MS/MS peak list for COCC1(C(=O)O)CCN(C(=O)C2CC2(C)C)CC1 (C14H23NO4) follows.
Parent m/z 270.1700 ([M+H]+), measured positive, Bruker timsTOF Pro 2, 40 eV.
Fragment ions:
67.054   7 "C5H7+"; 69.070   15 "C5H9+"; 77.038   6 "C6H5+"; 79.054   16 "C6H7+"; 80.049   2 "C5H6N+"; 81.057   3 "C5H7N+"; 82.065   2 "C5H8N+"; 94.066   5 "C6H8N+"; 96.081   100 "C6H10N+"; 97.065   96 "C6H9O+"; 98.096   4 "C6H12N+"; 99.080   6 "C6H11O+"; 112.076   2 "C6H10NO+"; 122.059   2 "C7H8NO+"; 124.076   24 "C7H10NO+"; 128.107   23 "C7H14NO+"; 142.086   35 "C7H12NO2+"; 156.102   60 "C8H14NO2+"; 174.113   22 "C8H16NO3+"
Collision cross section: 161.1
